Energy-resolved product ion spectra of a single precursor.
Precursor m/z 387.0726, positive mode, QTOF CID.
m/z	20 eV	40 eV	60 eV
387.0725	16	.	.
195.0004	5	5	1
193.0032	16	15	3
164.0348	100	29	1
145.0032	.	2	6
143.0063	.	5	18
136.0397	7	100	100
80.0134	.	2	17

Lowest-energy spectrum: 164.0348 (C8H6NO3+) on top. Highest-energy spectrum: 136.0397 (C7H6NO2+) on top.
{"adduct": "[M+H]+", "fragments": "193.0032 C8H5ClF3+, 164.0348 C8H6NO3+, 136.0397 C7H6NO2+, 80.0134 C4H2NO+", "formula": "C17H14ClF3N2O3", "smiles": "CN(C(=O)c1ccc2c(n1)OCCO2)C(c1ccc(Cl)cc1)C(F)(F)F"}
